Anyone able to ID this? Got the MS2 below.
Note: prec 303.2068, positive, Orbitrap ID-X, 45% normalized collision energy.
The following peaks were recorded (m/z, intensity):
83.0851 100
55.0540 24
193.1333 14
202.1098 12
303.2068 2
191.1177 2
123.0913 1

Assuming [M+H]+, what neutral mass results? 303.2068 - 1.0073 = 302.1995 Da.
Formula: C18H26N2O2, +0.3 ppm, RDBE 7 (one of 6 candidates at 5 ppm).
With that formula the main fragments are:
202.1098 C12H14N2O+, loss of C6H13O
193.1333 C11H17N2O+, loss of C7H10O
83.0851 C6H11+, loss of C12H16N2O2
55.0540 C4H7+, loss of C14H20N2O2
Pretty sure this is Cc1ccc(N2CCOCC2)c(NC(=O)C2CCCCC2)c1 - formula checks out as C18H26N2O2.
